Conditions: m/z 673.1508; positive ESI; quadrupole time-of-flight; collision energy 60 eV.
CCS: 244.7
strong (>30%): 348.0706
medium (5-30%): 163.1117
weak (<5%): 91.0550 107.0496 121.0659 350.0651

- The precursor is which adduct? [2M+Na]+
- Monoisotopic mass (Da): 325.0806
- Fragment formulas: 348.0706 C15H19NNaO3S2+, 163.1117 C11H15O+, 107.0496 C7H7O+
- So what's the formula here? C15H19NO3S2
- What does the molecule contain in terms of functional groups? sulfonamide, benzene ring, thiophene
- SMILES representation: CC(C)COc1ccccc1CNS(=O)(=O)c1ccsc1
